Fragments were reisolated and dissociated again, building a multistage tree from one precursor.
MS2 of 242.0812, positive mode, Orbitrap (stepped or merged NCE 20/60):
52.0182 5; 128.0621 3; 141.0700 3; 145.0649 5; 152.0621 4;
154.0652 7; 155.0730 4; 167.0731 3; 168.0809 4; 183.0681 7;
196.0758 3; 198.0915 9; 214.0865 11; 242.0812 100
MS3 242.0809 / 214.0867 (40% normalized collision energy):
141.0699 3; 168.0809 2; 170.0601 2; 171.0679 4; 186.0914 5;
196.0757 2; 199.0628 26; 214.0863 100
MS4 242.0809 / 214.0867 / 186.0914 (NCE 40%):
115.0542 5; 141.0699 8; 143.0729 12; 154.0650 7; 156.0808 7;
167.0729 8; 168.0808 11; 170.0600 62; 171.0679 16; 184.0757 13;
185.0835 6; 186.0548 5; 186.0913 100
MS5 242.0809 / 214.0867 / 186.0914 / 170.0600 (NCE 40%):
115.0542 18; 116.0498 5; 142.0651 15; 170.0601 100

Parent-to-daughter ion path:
C14H12NO3+, minus CO gives C13H12NO2+, minus CO gives C12H12NO+, minus CH4 gives C11H8NO+
Adduct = [M+H]+
Formula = C14H11NO3
Smiles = O=C(O)c1cncc(-c2ccc3c(c2)CCO3)c1
Name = 5-(2,3-dihydro-1-benzofuran-5-yl)pyridine-3-carboxylic acid
